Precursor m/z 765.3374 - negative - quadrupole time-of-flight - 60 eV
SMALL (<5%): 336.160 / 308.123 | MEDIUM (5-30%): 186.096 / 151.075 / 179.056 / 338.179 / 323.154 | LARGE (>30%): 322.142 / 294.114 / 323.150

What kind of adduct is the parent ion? [2M-H]-
Monoisotopic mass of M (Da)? 383.1733
Candidate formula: C22H25NO5
Assign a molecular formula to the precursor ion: C44H49N2O10-
functional_groups: carboxylic acid, amide, methoxy, benzene ring, piperidine
SMILES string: CCOc1ccc(C(=O)N2CCC(C(=O)O)(c3ccccc3)CC2)cc1OC
